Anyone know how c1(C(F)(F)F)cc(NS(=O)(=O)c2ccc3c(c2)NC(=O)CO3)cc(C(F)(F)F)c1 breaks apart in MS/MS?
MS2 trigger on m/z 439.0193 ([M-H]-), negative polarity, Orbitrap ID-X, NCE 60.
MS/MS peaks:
strong (>30%): 228.025 [C8H4F6N-] 333.048 397.010 [C14H7F6N2O3S-]
medium (5-30%): 95.013 227.018 253.021 293.035 306.037
